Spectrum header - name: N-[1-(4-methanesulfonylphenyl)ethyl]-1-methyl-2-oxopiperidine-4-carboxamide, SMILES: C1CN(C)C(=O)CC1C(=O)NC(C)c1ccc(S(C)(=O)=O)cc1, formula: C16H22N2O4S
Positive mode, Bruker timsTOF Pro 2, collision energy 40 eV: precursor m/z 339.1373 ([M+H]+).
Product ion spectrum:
MZ	Abundance [%]
84.0814	7
93.0703	6
112.0766	32
121.0658	100
122.0649	19
140.0715	86
157.0978	14
183.0482	23
Ion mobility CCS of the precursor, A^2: 169.0
